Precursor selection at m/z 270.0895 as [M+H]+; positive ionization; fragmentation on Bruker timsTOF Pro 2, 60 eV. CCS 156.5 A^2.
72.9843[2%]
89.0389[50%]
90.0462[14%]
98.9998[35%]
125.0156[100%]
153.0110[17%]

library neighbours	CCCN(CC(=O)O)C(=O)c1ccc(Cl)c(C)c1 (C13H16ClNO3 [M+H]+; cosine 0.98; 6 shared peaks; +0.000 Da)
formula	C13H16ClNO3
fragments	153.0110 C8H6ClO+, 125.0156 C7H6Cl+, 89.0389 C7H5+
smiles	OC(=O)C(C)C(C)NC(=O)c1cccc(C)c1Cl
